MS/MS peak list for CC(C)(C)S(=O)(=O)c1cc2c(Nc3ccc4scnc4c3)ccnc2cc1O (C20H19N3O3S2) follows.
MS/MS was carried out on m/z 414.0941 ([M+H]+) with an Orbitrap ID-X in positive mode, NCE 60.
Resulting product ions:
263.0512:45 276.0594:17[C16H10N3S+] 291.0464:11 292.0543:100[C16H10N3OS+] 294.0157:39[C15H8N3S2+] 312.0262:14[C15H10N3OS2+] 322.0105:11[C16H8N3OS2+] 340.0207:35[C16H10N3O2S2+]
